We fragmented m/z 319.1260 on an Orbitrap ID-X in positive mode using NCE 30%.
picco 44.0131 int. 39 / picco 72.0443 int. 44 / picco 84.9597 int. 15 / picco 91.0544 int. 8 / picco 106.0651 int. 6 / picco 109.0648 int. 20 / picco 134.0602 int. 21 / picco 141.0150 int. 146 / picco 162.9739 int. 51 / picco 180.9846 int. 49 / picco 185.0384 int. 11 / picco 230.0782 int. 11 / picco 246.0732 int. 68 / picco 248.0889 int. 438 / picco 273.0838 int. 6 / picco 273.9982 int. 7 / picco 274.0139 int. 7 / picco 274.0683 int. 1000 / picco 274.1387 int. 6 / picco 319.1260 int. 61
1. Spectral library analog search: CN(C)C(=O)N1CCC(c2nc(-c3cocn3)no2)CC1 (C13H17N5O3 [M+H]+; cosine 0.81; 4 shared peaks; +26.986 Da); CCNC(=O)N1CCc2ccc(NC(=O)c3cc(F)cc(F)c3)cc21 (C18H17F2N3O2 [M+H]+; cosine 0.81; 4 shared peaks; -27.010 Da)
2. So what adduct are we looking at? [M+H]+
3. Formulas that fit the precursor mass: C11H24ClFN2O3S (+2.2 ppm), C17H16F2N2O2 (+2.3 ppm), C11H18F4N2O4 (-4.9 ppm); 29 CHNOPSFCl formulas within 5 ppm
4. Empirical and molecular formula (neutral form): C17H16F2N2O2
5. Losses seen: C2H7N (dimethylamine or ethylamine) to 274.0683
6. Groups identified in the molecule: amide, benzene ring, aryl fluoride
7. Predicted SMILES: CCNC(=O)c1ccc(C)c(NC(=O)c2cccc(F)c2F)c1
